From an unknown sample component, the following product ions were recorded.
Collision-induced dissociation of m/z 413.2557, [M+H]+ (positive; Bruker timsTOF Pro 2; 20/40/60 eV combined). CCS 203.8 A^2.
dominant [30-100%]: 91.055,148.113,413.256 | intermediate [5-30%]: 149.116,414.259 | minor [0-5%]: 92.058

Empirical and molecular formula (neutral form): C23H32N4O3
Contained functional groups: amide, tertiary amine, benzene ring, piperidine
Give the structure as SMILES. CC(C(=O)N1CCCCC1c1nnc(C2CCOCC2)o1)N(C)Cc1ccccc1
